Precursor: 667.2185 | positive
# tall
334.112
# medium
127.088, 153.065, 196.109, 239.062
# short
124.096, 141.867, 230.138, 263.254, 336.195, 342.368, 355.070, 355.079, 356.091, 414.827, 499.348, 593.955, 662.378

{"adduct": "[2M+H]+", "formula": "C12H14F3N5O3", "fragments": "334.112 C12H15F3N5O3+; 153.065 C7H9N2O2+; 127.088 C6H11N2O+", "smiles": "CC(C)c1cc(NC(=O)NC(C)c2nc(C(F)(F)F)no2)no1", "instrument": "Bruker timsTOF Pro 2", "collision_energy": "40 eV", "ccs": "234.3"}
